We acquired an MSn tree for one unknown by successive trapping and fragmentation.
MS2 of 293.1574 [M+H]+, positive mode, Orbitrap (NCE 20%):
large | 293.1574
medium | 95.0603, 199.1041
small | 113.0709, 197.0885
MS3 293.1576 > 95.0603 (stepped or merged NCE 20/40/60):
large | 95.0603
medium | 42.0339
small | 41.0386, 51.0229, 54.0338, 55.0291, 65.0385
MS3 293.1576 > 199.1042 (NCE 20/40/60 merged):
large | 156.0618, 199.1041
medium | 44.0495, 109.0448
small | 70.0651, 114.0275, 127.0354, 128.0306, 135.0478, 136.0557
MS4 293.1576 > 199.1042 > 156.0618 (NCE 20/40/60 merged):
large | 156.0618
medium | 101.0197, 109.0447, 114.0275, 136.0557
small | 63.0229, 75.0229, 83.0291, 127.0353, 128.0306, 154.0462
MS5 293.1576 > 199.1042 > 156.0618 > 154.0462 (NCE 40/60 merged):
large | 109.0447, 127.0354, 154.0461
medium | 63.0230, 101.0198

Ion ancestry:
C15H19F2N4+ -(C10H12F2N2)-> C5H7N2+
C15H19F2N4+ -(C5H6N2)-> C10H13F2N2+ -(C2H5N)-> C8H8F2N+ -(H2)-> C8H6F2N+
1. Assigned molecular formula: C15H18F2N4
2. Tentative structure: Cc1cc(CN2CCN(c3cccc(F)c3F)CC2)n[nH]1
